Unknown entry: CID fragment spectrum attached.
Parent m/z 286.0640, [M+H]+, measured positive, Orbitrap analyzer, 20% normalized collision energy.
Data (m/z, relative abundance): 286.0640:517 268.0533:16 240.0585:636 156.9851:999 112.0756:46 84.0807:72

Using [M+H]+, the arithmetic 286.0640 - 1.0073 gives 285.0567 Da for M.
Formula: C13H13ClFNO3, -0.3 ppm, RDBE 7 (one of 20 candidates at 5 ppm).
Which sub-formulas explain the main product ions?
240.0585 C12H12ClFNO+, loss of formic acid (or H2O + CO) (CH2O2)
156.9851 C7H3ClFO+, loss of C6H11NO2
112.0756 C6H10NO+, loss of C7H4ClFO2
84.0807 C5H10N+, loss of C8H4ClFO3
Annotation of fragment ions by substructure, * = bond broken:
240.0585 *C1(C)CCN(C(=O)c2ccc(Cl)cc2F)C1
156.9851 *C(=O)c1ccc(Cl)cc1F
84.0807 *N1CCC(*)(C)C1
The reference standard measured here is 1-(4-chloro-2-fluorobenzoyl)-3-methylpyrrolidine-3-carboxylic acid, C13H13ClFNO3, CC1(C(=O)O)CCN(C(=O)c2ccc(Cl)cc2F)C1.
